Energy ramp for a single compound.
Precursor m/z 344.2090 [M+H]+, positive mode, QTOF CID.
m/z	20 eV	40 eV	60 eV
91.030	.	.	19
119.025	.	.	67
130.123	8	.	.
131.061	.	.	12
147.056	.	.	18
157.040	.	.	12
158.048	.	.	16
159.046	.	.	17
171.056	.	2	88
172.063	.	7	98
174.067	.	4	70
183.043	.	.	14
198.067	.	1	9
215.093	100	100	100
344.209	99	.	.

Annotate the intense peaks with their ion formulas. 215.093 C11H11N4O+; 174.067 C9H8N3O+; 171.056 C10H7N2O+; 157.040 C9H5N2O+; 147.056 C8H7N2O+; 119.025 C6H3N2O+; 91.030 C5H3N2+
State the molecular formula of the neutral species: C18H25N5O2
Resolved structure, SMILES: COCC1CCCN(C(=O)Nc2ccc(-n3nc(C)cc3C)nc2)C1
